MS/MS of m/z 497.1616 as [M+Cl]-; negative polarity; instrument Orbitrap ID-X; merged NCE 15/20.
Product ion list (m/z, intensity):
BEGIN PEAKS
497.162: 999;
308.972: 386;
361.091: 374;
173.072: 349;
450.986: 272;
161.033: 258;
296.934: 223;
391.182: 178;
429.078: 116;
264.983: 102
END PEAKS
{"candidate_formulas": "C23H31FN4OS2 (-0.3 ppm), C23H37ClFO2PS (-0.5 ppm), C25H26F4N2O2 (-1.8 ppm), C17H36ClFN4O3S2 (+4.5 ppm); 113 CHNOPSFCl formulas within 5 ppm", "formula": "C25H26F4N2O2", "fragments": "391.182 C24H24FN2O2-", "smiles": "Cc1ccc2c(NCC(O)(CC(C)(C)c3cc(F)cc4c3OCC4)C(F)(F)F)cccc2n1", "name": "Mapracorat"}
